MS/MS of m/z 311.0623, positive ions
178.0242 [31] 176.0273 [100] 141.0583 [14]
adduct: [M+H]+
candidate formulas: C9H18ClF3N2S2 (-0.6 ppm), C6H17Cl2FN6OS (+1.5 ppm), C8H14ClF3N2O5 (+2.2 ppm), C14H15ClN2O2S (+2.4 ppm), C16H13ClF2O2 (-7.1 ppm); 83 CHNOPSFCl formulas within 10 ppm
formula: C14H15ClN2O2S
smiles: S1(=O)(=O)CCC(NCc2ccc(Cl)c3cccnc23)C1
instrument: Bruker timsTOF Pro 2
collision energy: 40 eV
ccs: 163.3
